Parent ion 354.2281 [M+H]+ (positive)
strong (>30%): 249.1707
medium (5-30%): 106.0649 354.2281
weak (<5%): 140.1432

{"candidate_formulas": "C20H35NS2 (-0.8 ppm), C15H27F4N5 (+1.6 ppm), C19H31NO5 (+1.7 ppm), C20H27N5O (-2.1 ppm), C12H29ClFN9 (-2.9 ppm); 11 CHNOPSFCl formulas within 5 ppm", "formula": "C20H27N5O", "fragments": "249.1707 C13H21N4O+; 106.0649 C7H8N+", "smiles": "CC1CCN(C(=O)Nc2ccn(CCc3ccncc3)n2)CC12CCC2", "instrument": "Orbitrap ID-X", "collision_energy": "NCE 15%"}
